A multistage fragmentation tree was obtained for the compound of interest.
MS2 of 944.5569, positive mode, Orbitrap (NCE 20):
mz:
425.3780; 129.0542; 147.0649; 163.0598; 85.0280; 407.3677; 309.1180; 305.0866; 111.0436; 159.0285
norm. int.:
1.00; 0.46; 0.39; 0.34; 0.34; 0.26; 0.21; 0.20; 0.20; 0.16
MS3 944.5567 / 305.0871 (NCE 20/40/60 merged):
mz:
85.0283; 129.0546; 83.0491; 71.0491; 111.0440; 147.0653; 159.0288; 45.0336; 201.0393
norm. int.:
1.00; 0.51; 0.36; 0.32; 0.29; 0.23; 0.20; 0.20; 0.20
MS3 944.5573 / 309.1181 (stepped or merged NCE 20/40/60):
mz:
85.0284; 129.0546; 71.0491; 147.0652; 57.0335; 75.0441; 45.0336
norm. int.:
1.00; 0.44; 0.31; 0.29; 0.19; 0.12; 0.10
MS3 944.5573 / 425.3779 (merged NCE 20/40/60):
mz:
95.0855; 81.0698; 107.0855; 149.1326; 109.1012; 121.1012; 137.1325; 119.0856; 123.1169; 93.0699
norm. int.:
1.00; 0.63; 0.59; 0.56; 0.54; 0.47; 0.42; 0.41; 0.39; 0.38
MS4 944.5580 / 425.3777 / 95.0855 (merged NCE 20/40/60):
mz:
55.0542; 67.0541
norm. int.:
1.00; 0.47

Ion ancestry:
C48H82NO17+, minus C36H65NO8 gives C12H17O9+
C48H82NO17+, minus C36H61NO8 gives C12H21O9+
C48H82NO17+, minus C18H33NO16 gives C30H49O+
Adduct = [M+NH4]+
Formula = C48H78O17
Smiles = CC1OC(OC2C(OC3C(OC4CCC5(C)C(CCC6(C)C5CC=C5C7CC(C)(C)CC(O)C7(C)CCC56C)C4(C)C)OC(C(=O)O)C(O)C3O)OC(CO)C(O)C2O)C(O)C(O)C1O
